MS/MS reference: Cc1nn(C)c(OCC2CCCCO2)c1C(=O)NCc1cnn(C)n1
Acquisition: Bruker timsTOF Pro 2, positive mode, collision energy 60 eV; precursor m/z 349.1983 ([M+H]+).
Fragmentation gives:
Large [30-100%]: 96.0566 [C4H6N3+]	139.0512 [C6H7N2O2+] | Medium [5-30%]: 77.0395	79.0554 [C6H7+]	81.0708 [C6H9+]	99.0810 [C6H11O+]	113.0716 [C5H9N2O+]	141.0670 [C6H9N2O2+]
CCS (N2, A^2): 183.2
